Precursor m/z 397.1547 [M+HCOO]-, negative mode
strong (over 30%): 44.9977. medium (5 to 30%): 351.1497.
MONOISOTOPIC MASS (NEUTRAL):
352.1569
Which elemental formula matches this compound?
C16H24N4O3S
From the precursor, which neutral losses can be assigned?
CH2O2 (formic acid from the adduct) to 351.1497
Give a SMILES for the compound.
Cc1ccc(S(=O)(=O)N2CCC(N3CCNCC3)C2)cc1C(N)=O
Which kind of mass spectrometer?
Orbitrap ID-X
CE:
NCE 20%
